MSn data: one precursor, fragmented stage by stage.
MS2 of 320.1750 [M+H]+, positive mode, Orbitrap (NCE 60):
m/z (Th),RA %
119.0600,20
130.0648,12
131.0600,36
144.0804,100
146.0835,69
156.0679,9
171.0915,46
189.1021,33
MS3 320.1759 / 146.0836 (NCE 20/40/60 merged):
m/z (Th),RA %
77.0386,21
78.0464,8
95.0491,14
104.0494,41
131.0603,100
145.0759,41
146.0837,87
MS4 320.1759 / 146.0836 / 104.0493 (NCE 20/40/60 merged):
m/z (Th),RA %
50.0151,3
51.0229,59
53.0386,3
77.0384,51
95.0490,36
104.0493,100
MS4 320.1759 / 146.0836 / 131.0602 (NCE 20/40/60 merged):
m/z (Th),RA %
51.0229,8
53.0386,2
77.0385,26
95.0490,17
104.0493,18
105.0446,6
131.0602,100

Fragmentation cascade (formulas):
C20H22N3O+, minus C11H12NO gives C9H10N2+, minus C2H4N gives C7H6N+
C20H22N3O+, minus C11H12NO gives C9H10N2+, minus CH3 gives C8H7N2+
FORMULA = C20H21N3O
SMILES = Cc1[nH]c2ccccc2c1Cc1nc2ccccc2n1CC(C)O
